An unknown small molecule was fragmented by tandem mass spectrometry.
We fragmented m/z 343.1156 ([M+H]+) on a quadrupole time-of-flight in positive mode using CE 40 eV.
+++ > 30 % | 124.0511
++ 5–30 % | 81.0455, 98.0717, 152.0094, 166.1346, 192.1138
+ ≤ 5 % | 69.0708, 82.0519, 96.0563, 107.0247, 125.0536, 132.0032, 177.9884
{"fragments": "192.1138 C10H14N3O+; 152.0094 C3H4F2N3S+; 124.0511 C5H6N3O+; 98.0717 C4H8N3+", "formula": "C13H16F2N6OS", "groups": "urea; pyrazole", "smiles": "Cc1c(NC(=O)Nc2nnc(C(F)F)s2)cnn1C1CCCC1", "name": "3-(1-cyclopentyl-5-methyl-1H-pyrazol-4-yl)-1-[5-(difluoromethyl)-1,3,4-thiadiazol-2-yl]urea"}
